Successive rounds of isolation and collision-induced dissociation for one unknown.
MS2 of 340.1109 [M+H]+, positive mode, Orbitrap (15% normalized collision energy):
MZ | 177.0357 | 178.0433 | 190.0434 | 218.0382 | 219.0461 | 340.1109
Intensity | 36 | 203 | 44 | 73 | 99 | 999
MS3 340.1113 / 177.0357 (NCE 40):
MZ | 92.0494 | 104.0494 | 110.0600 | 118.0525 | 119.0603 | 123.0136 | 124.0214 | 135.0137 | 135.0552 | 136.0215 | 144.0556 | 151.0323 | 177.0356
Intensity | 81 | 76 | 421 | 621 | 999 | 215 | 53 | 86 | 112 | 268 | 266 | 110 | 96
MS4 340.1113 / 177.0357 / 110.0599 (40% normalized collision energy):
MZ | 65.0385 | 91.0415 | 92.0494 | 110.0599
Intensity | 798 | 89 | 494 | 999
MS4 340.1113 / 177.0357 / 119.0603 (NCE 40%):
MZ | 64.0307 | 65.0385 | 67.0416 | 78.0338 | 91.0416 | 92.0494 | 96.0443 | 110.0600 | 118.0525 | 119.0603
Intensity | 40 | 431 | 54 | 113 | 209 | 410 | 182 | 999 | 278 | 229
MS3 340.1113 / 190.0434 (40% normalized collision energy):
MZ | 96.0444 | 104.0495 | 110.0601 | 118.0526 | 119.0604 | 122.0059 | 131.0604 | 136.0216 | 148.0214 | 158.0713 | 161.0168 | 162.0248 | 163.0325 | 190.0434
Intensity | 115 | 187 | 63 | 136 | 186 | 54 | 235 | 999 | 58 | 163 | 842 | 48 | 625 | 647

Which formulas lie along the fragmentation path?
C18H18N3O2S+, minus C10H11O2 gives C8H7N3S+
C18H18N3O2S+, minus C9H10O2 gives C9H8N3S+
Q: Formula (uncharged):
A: C18H17N3O2S
Q: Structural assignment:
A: C(=O)(COc1ccc(C)cc1C)Nc1ncc(-c2ccccn2)s1
